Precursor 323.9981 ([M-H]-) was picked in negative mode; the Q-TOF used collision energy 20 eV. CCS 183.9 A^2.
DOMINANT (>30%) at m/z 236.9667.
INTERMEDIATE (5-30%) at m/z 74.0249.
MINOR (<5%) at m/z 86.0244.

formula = C12H12BrN3O3
fragments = 236.9667 C9H6BrN2O-; 74.0249 C2H4NO2-
smiles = O=C(CO)NCCc1nc(-c2cccc(Br)c2)no1
